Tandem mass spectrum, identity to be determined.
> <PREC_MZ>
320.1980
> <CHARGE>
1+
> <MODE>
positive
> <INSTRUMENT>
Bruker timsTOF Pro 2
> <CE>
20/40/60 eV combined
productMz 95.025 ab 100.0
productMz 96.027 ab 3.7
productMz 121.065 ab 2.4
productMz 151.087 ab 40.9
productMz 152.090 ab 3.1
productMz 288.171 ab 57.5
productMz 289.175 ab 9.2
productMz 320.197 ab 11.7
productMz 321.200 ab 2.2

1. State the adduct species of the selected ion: [M+H]+
2. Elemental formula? C17H25N3O3
3. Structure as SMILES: COC(=O)C1C2CCC(C2)C1NC(=O)c1cnn(C(C)(C)C)c1
